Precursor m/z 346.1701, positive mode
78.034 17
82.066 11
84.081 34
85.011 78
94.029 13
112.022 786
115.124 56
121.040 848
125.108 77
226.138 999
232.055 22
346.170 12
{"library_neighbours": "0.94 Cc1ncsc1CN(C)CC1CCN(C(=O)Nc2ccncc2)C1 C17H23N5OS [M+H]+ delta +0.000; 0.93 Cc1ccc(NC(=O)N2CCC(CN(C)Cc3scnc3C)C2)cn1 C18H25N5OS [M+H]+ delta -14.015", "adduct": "[M+H]+", "candidate_formulas": "C17H23N5OS (+1.4 ppm), C16H28ClN3OS (-3.9 ppm), C12H23F4N5S (+5.2 ppm), C19H24ClN3O (+5.9 ppm); 46 CHNOPSFCl formulas within 10 ppm", "formula": "C17H23N5OS", "groups": "tertiary amine; urea; pyridine; pyrrolidine; thiazole", "smiles": "Cc1ncsc1CN(C)CC1CCN(C(=O)Nc2cccnc2)C1", "name": "3-({methyl[(4-methyl-1,3-thiazol-5-yl)methyl]amino}methyl)-N-(pyridin-3-yl)pyrrolidine-1-carboxamide", "instrument": "Bruker timsTOF Pro 2", "collision_energy": "stepped 20/40/60 eV", "ccs": "179.0"}
